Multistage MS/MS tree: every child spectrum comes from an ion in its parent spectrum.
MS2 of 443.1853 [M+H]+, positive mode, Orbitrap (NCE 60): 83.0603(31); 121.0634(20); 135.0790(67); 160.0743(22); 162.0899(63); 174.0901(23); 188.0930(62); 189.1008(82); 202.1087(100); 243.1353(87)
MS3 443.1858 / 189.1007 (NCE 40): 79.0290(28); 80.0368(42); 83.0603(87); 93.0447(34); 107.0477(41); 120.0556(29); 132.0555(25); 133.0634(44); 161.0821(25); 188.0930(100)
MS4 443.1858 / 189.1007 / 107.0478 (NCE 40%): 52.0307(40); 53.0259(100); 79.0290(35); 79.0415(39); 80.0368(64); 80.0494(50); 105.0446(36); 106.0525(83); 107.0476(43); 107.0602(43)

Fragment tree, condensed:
C21H27N6O3S+, minus C12H16NO3S gives C9H11N5+, minus C4H6N2 gives C5H5N3+
{"formula": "C21H26N6O3S", "smiles": "COc1cc(S(=O)(=O)N2CCN(c3cc(-n4ccnc4C)ncn3)CC2)c(C)cc1C"}
